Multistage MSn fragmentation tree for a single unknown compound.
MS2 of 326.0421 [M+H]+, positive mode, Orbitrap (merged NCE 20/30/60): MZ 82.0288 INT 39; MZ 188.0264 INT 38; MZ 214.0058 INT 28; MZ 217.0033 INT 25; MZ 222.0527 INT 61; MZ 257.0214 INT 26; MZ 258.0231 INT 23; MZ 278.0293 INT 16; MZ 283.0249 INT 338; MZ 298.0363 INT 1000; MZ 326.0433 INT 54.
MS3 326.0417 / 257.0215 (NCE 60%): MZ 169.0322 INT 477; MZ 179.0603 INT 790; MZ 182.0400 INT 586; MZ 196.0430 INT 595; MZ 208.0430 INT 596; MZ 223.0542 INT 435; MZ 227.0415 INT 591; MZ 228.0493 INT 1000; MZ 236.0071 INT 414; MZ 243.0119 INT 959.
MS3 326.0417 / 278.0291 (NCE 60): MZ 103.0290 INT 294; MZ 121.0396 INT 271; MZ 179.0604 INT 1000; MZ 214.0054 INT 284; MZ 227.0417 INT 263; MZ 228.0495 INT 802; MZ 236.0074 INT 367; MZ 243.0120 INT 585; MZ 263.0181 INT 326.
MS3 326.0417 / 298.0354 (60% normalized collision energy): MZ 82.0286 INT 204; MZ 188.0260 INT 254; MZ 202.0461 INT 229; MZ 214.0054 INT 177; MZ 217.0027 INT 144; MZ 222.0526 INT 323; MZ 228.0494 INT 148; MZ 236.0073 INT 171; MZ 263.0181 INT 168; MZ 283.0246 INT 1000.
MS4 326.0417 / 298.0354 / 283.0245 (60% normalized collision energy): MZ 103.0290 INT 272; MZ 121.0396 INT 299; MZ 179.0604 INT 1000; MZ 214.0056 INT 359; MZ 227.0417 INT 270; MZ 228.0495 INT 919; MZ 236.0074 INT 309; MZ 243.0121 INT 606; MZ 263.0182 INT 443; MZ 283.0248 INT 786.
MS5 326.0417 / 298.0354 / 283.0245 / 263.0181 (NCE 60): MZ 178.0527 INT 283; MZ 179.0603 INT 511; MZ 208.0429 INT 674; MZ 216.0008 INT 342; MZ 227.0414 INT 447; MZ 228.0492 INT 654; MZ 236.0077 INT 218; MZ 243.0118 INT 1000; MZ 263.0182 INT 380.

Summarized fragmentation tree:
C13H8ClF3N5+, minus CHN4 gives C12H7ClF3N+
C13H8ClF3N5+, minus FHN2 gives C13H7ClF2N3+
C13H8ClF3N5+, minus N2 gives C13H8ClF3N3+, minus HN gives C13H7ClF3N2+, minus FH gives C13H6ClF2N2+
1. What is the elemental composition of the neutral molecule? C13H7ClF3N5
2. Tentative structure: FC(F)(F)c1cc(-c2cncc(-c3nn[nH]n3)c2)ccc1Cl
